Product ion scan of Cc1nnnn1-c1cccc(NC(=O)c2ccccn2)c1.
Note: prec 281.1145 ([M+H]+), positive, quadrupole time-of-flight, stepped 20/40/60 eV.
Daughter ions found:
strong (>30%): 78.034 [C5H4N+] 235.098
medium (5-30%): 106.030 [C6H4NO+] 115.055 131.061 236.095 238.098 281.115 [C14H13N6O+]
CCS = 169.2
